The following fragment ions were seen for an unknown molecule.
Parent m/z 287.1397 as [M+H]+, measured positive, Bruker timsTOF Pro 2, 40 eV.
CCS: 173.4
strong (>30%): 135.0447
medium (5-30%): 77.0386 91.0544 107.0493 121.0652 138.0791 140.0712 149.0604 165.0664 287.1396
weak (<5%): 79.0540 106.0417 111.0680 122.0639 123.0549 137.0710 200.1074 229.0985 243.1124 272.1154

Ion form [M+H]+; neutral M computed as 287.1397 - 1.0073 = 286.1324.
Even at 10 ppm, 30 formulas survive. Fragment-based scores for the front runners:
C9H18N8OS 0.0 ppm, 98%
C16H18N2O3 +2.4 ppm, 98%
C10H19N6O2P +6.0 ppm, 99%
C9H15FN8O2 +7.8 ppm, 99%
C13H22N2O3S -9.4 ppm, 97%
Tie-break: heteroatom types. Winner C16H18N2O3 (+2.4 ppm, RDBE 9); runner-up C10H19N6O2P needs more element kinds.
Working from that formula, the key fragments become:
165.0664 C8H9N2O2+, loss of C8H10O
149.0604 C9H9O2+, loss of C7H10N2O
138.0791 C7H10N2O+, loss of C9H9O2
135.0447 C8H7O2+, loss of C8H12N2O; methylenedioxybenzyl or methoxybenzoyl
121.0652 C8H9O+, loss of C8H10N2O2
107.0493 C7H7O+, loss of C9H12N2O2
91.0544 C7H7+, loss of C9H12N2O3
The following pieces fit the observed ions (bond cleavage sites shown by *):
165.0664 *C(=O)Nc1cn(C)c(=O)cc1C
149.0604 *C(=O)c1ccc(C)c(OC)c1
138.0791 *Nc1cn(C)c(=O)cc1C
121.0652 *c1ccc(C)c(OC)c1
Everything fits N-(1,4-dimethyl-6-oxo-1,6-dihydropyridin-3-yl)-3-methoxy-4-methylbenzamide, C16H18N2O3, SMILES COc1cc(C(=O)Nc2cn(C)c(=O)cc2C)ccc1C.
